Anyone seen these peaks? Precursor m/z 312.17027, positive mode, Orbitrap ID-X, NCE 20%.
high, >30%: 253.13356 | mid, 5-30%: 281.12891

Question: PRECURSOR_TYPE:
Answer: [M+H]+
Question: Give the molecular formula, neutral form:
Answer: C18H21N3O2
Question: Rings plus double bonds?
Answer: 10
Question: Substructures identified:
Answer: amide; benzene ring; pyridine
Question: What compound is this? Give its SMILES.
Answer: CNC(=O)C1(NC(=O)c2cc(C)c3ccccc3n2)CCCC1
